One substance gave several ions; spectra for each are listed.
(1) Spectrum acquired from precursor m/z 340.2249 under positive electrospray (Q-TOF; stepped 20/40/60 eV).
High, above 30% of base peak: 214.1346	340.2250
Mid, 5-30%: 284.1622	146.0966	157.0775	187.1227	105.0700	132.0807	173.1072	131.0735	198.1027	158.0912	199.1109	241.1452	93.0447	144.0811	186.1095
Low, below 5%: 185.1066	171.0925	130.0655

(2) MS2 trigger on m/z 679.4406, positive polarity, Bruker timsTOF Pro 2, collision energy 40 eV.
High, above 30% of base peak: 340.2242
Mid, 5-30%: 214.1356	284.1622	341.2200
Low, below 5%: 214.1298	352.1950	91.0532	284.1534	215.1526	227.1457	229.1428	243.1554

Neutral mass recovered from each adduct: 339.2176 from 340.2249 as [M+H]+, 339.2167 from 679.4406 as [2M+H]+.
Formula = C18H25N7
Fragments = from the [2M+H]+ precursor, 340.2242 C18H26N7+, 284.1622 C14H18N7+, 214.1356 C13H16N3+
Smiles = Cc1ccc(C)c(-n2ncc(NCc3nnnn3C(C)(C)C)c2C)c1
